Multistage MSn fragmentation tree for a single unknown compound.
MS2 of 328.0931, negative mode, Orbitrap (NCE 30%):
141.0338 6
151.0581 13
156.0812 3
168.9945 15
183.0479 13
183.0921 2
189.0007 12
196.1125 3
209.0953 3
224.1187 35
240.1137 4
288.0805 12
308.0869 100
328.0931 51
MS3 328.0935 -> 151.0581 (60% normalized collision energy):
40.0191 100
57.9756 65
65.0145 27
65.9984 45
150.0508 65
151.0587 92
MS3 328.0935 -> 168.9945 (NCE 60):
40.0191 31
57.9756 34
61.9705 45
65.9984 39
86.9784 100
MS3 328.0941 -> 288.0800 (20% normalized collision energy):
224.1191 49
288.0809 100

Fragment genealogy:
C14H16F2N3O2S- -(C9H13F2)-> C5H3N3O2S-
C14H16F2N3O2S- -(F2H2)-> C14H14N3O2S-
Q: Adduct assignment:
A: [M-H]-
Q: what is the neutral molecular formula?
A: C14H17F2N3O2S
Q: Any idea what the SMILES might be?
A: c1(S(=O)(=O)Nc2c(C(F)F)n[nH]c2C)c(C)cc(C)cc1C
